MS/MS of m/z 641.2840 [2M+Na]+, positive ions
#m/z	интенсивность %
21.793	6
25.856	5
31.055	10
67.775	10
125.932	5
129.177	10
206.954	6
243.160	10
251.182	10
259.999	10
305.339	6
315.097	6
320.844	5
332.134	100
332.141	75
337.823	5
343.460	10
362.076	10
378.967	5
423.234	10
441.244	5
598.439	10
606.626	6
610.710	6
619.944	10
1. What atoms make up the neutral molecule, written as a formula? C18H19N3O2
2. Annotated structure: COc1ccccc1-c1nnc(CNc2cc(C)ccc2C)o1
3. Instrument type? Bruker timsTOF Pro 2
4. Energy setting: 20 eV
5. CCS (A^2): 296.2
